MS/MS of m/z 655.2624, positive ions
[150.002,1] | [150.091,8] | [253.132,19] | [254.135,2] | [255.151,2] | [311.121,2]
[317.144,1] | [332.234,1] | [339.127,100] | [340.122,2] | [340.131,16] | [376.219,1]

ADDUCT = [2M+Na]+
FORMULA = C16H20N4OS
PRECURSOR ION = C32H40N8NaO2S2+
FRAGMENTS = 253.132 C14H18N2NaO+
SMILES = C(C)c1ccc2c(c1)CCN(C(=O)NC(C)c1csnn1)C2
INSTRUMENT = Bruker timsTOF Pro 2
COLLISION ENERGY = 40 eV
CCS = 255.6
